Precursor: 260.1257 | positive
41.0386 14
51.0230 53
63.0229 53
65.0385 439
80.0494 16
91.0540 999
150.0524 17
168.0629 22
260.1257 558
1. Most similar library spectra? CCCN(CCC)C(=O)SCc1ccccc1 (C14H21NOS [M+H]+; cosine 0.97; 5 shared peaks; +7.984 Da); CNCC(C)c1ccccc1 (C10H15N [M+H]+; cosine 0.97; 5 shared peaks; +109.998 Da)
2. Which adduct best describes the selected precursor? [M+H]+
3. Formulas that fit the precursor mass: C13H16F3NO (+0.1 ppm), C8H14FN7O2 (-3.4 ppm), C10H17F4NO2 (-4.3 ppm); 7 CHNOPSFCl formulas within 5 ppm
4. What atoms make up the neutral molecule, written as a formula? C13H16F3NO
5. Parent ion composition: C13H17F3NO+
6. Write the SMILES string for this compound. OCC1CN(Cc2ccccc2)CC1C(F)(F)F
7. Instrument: Orbitrap ID-X, MSn scans merged into one pseudo-MS2
8. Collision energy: NCE 20/30/40/60 merged
